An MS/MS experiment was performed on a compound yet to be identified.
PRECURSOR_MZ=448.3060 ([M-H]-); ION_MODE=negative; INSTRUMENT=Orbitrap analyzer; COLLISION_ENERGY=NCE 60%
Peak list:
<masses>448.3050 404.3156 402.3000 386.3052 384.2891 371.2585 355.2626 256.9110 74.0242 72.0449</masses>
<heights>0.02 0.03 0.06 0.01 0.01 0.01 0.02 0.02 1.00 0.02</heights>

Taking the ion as [M-H]-, the neutral mass is 448.3060 + 1.0073 = 449.3133 Da.
Even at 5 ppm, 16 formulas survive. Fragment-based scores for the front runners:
C21H44ClN5O3 0.0 ppm, 98%
C20H44N5O4P +0.4 ppm, 98%
C19H40FN7O4 +1.5 ppm, 98%
C26H43NO5 -1.9 ppm, 98%
Tie-break: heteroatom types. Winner C26H43NO5 (-1.9 ppm, RDBE 6); runner-up C21H44ClN5O3 needs more element kinds.
Peak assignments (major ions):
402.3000 C25H40NO3-, loss of formic acid (or H2O + CO) (CH2O2)
74.0242 C2H4NO2-, loss of C24H38O3; glycinate
Candidate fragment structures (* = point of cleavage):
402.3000 *CNC(=O)CCC(C)C1CCC2C3CCC4CC(O)CCC4(C)C3CC(O)C12C
74.0242 *NCC(=O)O
NPClassifier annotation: Terpenoids; Steroids
Final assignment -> Glycodeoxycholic acid, C26H43NO5, CC(CCC(=O)NCC(=O)O)C1CCC2C3CCC4CC(O)CCC4(C)C3CC(O)C12C
Can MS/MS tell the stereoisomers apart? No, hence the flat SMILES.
